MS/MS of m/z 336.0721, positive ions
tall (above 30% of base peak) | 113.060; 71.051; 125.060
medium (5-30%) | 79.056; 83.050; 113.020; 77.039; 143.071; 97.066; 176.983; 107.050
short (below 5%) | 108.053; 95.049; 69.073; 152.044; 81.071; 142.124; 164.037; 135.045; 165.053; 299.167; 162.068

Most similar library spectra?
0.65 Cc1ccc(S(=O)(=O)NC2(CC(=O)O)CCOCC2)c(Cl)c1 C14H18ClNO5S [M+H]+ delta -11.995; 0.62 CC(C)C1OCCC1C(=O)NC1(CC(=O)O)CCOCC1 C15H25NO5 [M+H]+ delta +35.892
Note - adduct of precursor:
[M+H]+
From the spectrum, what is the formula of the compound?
C13H15F2NO5S
Compound:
2-[4-(3,4-difluorobenzenesulfonamido)oxan-4-yl]acetic acid
Output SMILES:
O=C(O)CC1(NS(=O)(=O)c2ccc(F)c(F)c2)CCOCC1
MS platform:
Bruker timsTOF Pro 2
Collision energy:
stepped 20/40/60 eV
Collision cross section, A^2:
175.5
